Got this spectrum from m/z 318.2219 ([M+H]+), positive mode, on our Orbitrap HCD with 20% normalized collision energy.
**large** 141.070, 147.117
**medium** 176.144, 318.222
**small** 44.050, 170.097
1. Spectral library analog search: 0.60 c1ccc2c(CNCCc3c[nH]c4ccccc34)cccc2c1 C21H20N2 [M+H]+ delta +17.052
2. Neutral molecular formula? C23H27N
3. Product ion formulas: 176.144 C12H18N+; 147.117 C11H15+; 141.070 C11H9+
4. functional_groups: tertiary amine; benzene ring
5. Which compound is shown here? butenafine
6. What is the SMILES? CN(Cc1ccc(C(C)(C)C)cc1)Cc1cccc2ccccc12
